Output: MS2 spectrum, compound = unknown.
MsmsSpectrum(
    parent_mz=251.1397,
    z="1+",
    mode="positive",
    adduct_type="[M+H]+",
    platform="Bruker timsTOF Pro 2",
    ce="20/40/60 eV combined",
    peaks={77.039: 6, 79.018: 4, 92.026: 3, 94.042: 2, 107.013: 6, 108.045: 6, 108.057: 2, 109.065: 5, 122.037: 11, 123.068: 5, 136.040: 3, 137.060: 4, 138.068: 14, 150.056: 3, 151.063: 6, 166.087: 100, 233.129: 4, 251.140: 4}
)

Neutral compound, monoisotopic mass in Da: 250.1317
Write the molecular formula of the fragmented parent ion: C13H19N2O3+
Peak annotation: 166.087 C9H12NO2+, 151.063 C8H9NO2+, 138.068 C8H10O2+, 123.068 C7H9NO+, 122.037 C7H6O2+, 109.065 C7H9O+, 108.045 C6H6NO+, 77.039 C6H5+
Note: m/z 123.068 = C7H9NO+
Which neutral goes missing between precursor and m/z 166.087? C4H7NO
Is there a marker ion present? 77.039 = phenyl
Identify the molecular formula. C13H18N2O3
From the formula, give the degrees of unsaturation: 6
Functional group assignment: lactam, methoxy, secondary amine, benzene ring
Which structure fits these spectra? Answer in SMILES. CNC1CCN(c2cc(OC)cc(OC)c2)C1=O
